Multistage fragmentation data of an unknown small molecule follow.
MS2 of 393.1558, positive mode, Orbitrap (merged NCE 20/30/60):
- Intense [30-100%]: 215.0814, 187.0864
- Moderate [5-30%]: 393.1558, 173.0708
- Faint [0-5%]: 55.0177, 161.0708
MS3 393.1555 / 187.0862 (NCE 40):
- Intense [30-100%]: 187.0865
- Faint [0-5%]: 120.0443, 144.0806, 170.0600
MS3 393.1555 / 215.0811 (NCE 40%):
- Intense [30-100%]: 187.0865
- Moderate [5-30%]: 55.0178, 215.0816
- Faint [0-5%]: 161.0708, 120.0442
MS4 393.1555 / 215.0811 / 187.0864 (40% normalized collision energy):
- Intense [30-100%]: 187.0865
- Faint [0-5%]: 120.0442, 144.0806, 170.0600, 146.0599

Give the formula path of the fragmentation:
C21H21N4O4+, minus C10H10N2O3 gives C11H11N2O+
C21H21N4O4+, minus C9H10N2O2 gives C12H11N2O2+, minus CO gives C11H11N2O+
Adduct: [M+H]+
Formula: C21H20N4O4
Smiles: N1(C)C(=O)COc2cc(NC(=O)CCCc3nc(=O)c4ccccc4[nH]3)ccc21
